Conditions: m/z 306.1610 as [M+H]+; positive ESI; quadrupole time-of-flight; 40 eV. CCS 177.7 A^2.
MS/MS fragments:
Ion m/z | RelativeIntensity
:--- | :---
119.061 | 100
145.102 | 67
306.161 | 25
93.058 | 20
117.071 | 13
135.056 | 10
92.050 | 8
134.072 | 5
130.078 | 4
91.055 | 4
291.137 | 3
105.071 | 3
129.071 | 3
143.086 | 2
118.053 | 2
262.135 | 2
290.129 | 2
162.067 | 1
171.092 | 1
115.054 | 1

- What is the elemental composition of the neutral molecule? C19H19N3O
- SMILES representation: n1oc(C2(C)CCCc3ccccc32)nc1Cc1cccnc1
